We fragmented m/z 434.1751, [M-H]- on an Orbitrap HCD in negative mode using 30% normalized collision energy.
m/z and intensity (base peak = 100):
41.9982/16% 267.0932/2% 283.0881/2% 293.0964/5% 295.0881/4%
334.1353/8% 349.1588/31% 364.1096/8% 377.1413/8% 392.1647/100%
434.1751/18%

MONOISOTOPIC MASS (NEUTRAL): 435.1828. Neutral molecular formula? C21H29N3O5S. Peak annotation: 392.1647 C19H26N3O4S-; 364.1096 C17H20N2O5S-; 349.1588 C18H25N2O3S-; 334.1353 C17H22N2O3S-; 293.0964 C14H17N2O3S-; 41.9982 CNO-. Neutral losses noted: C2H2O (ketene) to 392.1647. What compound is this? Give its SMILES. CCc1noc(NC(C)=O)c1-c1ccc(OC)c(S(=O)(=O)NC2CCCCCC2)c1. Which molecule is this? N-{4-[3-(CYCLOHEPTYLSULFAMOYL)-4-METHOXYPHENYL]-3-ETHYL-1,2-OXAZOL-5-YL}ACETAMIDE.
